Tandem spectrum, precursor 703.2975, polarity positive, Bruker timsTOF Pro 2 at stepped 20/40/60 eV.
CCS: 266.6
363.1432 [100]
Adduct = [2M+Na]+
Neutral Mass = 340.1535
Formula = C18H20N4O3
